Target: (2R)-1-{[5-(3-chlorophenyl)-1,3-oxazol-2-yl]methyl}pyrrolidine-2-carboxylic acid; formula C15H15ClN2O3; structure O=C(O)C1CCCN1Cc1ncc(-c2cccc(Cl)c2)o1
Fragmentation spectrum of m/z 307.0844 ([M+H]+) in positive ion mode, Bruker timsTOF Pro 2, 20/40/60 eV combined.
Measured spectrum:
S [30-100%]: 128.0715, 137.0161, 192.0217 | M [5-30%]: 100.0763, 101.0392, 102.0469, 111.0001, 138.9962, 261.0792, 307.0845 | W [0-5%]: 70.0658
